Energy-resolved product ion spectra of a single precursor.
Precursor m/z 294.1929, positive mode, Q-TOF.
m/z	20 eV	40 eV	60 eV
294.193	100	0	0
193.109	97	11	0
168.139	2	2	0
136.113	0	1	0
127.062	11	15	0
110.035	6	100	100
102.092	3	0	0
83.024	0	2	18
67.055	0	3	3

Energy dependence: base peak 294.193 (C14H24N5O2+) at low CE -> 110.035 (C4H4N3O+) at high CE.
Adduct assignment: [M+H]+
Q: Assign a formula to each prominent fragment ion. 193.109 C9H13N4O+; 127.062 C4H7N4O+; 110.035 C4H4N3O+
Which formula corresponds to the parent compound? C14H23N5O2
2D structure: N(C(=O)c1cnn(C)n1)C1CCCC1N1CCC(OC)C1
Name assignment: N-[(1R,2S)-2-(3-methoxypyrrolidin-1-yl)cyclopentyl]-2-methyl-2H-1,2,3-triazole-4-carboxamide
